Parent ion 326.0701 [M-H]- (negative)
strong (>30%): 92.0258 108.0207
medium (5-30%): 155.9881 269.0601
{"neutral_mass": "327.0777", "formula": "C14H17NO6S", "fragments": "155.9881 C6H4O3S-, 92.0258 C6H4O-", "smiles": "O=C(O)COc1ccc(S(=O)(=O)N2CCC23CCOC3)cc1", "name": "2-(4-{6-oxa-1-azaspiro[3.4]octane-1-sulfonyl}phenoxy)acetic acid", "instrument": "Bruker timsTOF Pro 2", "collision_energy": "60 eV", "ccs": "187.7"}
